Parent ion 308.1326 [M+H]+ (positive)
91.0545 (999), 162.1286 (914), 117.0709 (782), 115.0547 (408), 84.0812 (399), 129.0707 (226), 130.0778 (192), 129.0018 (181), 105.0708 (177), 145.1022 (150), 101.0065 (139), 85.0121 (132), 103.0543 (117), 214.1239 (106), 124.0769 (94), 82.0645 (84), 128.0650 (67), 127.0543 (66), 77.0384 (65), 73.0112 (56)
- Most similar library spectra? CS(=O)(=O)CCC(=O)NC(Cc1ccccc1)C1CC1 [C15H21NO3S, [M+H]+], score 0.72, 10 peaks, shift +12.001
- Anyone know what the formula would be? C16H21NO3S
- What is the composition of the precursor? C16H22NO3S+
- Marker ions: 91.0545 = benzyl/tropylium; 84.0812 = tetrahydropyridinium (piperidine type)
- Structure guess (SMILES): O=C(C1CCS(=O)(=O)C1)N1CCC(c2ccccc2)CC1
- Instrument: Bruker timsTOF Pro 2
- Which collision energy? 60 eV
- Collision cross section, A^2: 174.7
